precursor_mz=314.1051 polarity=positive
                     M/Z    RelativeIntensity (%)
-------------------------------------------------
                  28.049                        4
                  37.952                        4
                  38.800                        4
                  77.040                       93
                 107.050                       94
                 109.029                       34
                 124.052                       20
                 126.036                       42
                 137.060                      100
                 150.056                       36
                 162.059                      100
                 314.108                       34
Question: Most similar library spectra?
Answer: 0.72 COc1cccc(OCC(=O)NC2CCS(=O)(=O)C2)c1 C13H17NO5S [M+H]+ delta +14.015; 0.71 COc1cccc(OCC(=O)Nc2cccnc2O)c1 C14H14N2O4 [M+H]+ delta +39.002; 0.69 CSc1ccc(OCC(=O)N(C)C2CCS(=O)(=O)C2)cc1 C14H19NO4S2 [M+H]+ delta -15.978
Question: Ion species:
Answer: [M+H]+
Question: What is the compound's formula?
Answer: C14H19NO5S
Question: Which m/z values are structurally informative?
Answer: 77.040 = phenyl
Question: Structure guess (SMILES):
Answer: S1(=O)(=O)CCC(CNC(=O)COc2ccc(OC)cc2)C1
Question: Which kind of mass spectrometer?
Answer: Bruker timsTOF Pro 2
Question: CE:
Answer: 20/40/60 eV combined
Question: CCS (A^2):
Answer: 175.4
